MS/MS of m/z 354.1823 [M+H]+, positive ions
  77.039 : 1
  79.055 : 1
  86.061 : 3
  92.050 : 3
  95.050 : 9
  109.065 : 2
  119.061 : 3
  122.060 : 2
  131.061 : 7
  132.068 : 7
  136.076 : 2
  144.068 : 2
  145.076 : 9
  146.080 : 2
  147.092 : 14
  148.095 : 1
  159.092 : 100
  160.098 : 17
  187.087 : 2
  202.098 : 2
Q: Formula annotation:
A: C20H23N3O3
Q: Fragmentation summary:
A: 159.092 C10H11N2+, 147.092 C9H11N2+, 145.076 C9H9N2+
Q: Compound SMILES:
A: CCc1nc2ccccc2n1CC(=O)N1CCOCC1c1ccc(C)o1
Q: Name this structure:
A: 2-(2-ethyl-1H-1,3-benzodiazol-1-yl)-1-[3-(5-methylfuran-2-yl)morpholin-4-yl]ethan-1-one
Q: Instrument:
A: Bruker timsTOF Pro 2
Q: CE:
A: 60 eV
Q: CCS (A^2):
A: 184.8
